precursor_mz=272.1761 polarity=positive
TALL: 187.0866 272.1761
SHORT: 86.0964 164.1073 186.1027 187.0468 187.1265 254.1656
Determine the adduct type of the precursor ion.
[M+H]+
Formulas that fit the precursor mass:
C8H23ClFN7 (+0.3 ppm), C16H21N3O (+1.3 ppm), C13H22FN3O2 (-2.9 ppm), C14H26NO2P (-4.8 ppm)
What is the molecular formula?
C16H21N3O
Structure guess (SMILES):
C(CC(=O)NC1CCCC1)Cc1nc2ccccc2[nH]1
Which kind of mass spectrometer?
Orbitrap ID-X
Energy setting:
NCE 20%
